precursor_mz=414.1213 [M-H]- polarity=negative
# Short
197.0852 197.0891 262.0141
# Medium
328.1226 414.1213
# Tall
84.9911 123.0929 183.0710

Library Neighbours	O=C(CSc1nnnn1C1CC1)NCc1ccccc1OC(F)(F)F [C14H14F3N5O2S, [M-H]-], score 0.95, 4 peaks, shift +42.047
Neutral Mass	415.1290
Candidate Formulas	C14H24ClF6N3S (+0.5 ppm), C17H20F3N5O2S (-1.0 ppm), C16H25Cl2F6N (+4.2 ppm), C18H19FN7O2P (-8.7 ppm); 174 CHNOPSFCl formulas within 10 ppm
Formula	C17H20F3N5O2S
Smiles	O=C(CSc1nnnn1C1CCCCC1)NCc1ccccc1OC(F)(F)F
Name	2-[(1-cyclohexyl-1H-1,2,3,4-tetrazol-5-yl)sulfanyl]-N-{[2-(trifluoromethoxy)phenyl]methyl}acetamide
Instrument	Bruker timsTOF Pro 2
Collision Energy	20/40/60 eV combined
Ccs	189.0
